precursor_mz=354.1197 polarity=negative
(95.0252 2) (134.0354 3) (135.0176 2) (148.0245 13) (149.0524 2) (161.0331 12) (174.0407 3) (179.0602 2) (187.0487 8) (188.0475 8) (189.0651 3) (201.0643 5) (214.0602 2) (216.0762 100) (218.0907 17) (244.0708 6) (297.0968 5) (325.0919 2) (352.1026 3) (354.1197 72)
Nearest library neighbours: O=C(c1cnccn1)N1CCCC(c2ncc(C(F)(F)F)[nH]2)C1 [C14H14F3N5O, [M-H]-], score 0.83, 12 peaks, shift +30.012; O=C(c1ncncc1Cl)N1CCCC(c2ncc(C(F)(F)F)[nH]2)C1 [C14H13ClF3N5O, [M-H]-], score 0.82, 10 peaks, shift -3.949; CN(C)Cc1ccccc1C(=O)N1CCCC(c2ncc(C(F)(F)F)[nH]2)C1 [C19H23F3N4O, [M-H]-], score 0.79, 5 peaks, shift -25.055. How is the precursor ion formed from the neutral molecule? [M-H]-. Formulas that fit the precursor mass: C18H18FN5S (+0.8 ppm), C15H16F3N5O2 (+3.8 ppm), C17H22FNO4S (+4.6 ppm), C13H24F2N3O2PS (-7.1 ppm); 70 CHNOPSFCl formulas within 10 ppm. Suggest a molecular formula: C15H16F3N5O2. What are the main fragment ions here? 218.0907 C9H11F3N3-; 216.0762 C9H9F3N3-; 161.0331 C6H4F3N2-. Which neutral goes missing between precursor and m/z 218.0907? C6H4N2O2. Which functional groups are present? amide; methoxy; piperidine; imidazole; trifluoromethyl. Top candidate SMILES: COc1ccc(C(=O)N2CCCC(c3ncc(C(F)(F)F)[nH]3)C2)nn1. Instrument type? Bruker timsTOF Pro 2. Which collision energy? 40 eV. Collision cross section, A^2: 174.5.
